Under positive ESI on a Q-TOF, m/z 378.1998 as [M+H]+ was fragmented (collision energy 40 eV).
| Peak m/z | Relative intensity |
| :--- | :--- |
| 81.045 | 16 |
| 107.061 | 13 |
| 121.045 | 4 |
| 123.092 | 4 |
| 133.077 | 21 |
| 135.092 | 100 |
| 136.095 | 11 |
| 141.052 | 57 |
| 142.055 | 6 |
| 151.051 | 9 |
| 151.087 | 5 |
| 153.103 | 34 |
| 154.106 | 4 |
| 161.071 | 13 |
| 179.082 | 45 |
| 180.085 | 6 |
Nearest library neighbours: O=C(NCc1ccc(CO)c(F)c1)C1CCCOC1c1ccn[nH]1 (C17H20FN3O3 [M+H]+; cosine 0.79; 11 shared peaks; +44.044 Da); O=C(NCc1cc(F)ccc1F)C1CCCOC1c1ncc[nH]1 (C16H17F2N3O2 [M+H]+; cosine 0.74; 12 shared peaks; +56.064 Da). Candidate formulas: C20H25F2N3O2 (+2.8 ppm), C23H24FN3O (+5.8 ppm), C16H32N3O3PS (+6.2 ppm), C19H27N3O5 (-6.8 ppm), C16H21F2N9 (+9.9 ppm); 59 CHNOPSFCl formulas within 10 ppm. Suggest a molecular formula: C20H25F2N3O2. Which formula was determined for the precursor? C20H26F2N3O2+. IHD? 9. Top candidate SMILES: c1cc(C2OCCCC2C(=O)NC(C)c2ccc(F)cc2F)n(C(C)C)n1.
